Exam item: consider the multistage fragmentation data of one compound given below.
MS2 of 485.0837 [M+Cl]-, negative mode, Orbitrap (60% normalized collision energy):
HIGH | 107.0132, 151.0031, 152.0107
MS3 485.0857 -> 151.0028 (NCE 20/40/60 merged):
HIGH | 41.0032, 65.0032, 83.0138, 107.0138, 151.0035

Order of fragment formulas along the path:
C21H22ClO11- -(C14H19ClO7)-> C7H3O4-
Formula	C21H22O11
Np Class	Shikimates and Phenylpropanoids / Flavonoids / Dihydroflavonols
Name	Astilbin
Smiles	CC1OC(OC2C(=O)c3c(O)cc(O)cc3OC2c2ccc(O)c(O)c2)C(O)C(O)C1O
Reported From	Smilax glabra, Vitis vinifera and others
